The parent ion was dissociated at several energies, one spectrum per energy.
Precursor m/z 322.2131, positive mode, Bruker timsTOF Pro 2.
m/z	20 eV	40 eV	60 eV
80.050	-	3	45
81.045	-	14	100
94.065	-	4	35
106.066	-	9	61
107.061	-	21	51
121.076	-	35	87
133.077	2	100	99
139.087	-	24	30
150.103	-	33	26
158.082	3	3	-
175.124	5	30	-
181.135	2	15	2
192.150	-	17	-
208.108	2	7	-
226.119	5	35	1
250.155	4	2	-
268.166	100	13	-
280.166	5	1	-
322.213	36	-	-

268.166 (C13H22N3O3+) is most intense at low collision energy but is overtaken by 81.045 (C4H5N2+) at high collision energy.
1. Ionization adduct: [M+H]+
2. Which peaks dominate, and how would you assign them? 268.166 C13H22N3O3+; 226.119 C10H16N3O3+; 192.150 C11H18N3+; 181.135 C10H17N2O+; 175.124 C11H15N2+; 150.103 C8H12N3+; 139.087 C7H11N2O+; 133.077 C8H9N2+
3. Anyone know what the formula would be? C17H27N3O3
4. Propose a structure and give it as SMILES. CC(C)n1cc(C2CN(C(=O)COCC3CC3)CC2CO)cn1
